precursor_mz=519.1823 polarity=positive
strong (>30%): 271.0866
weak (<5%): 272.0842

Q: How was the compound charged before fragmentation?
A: [2M+Na]+
Q: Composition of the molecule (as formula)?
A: C13H13FN2O2
Q: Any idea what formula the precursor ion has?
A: C26H26F2N4NaO4+
Q: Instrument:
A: Bruker timsTOF Pro 2
Q: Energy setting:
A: 20 eV
Q: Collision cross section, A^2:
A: 219.8
